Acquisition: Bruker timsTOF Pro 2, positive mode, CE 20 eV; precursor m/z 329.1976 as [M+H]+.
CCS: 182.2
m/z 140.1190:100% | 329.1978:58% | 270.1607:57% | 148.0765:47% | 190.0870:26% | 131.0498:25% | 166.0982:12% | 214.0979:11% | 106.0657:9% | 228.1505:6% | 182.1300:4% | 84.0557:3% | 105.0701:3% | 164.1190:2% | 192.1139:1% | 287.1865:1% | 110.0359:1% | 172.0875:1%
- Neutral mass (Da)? 328.1899
- So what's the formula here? C18H24N4O2
- Interpreted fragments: 270.1607 C16H20N3O+; 190.0870 C11H12NO2+; 148.0765 C9H10NO+; 140.1190 C7H14N3+; 131.0498 C9H7O+
- Inferred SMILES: CC(=O)NC(CC(=O)Nc1ccnn1CC(C)C)c1ccccc1
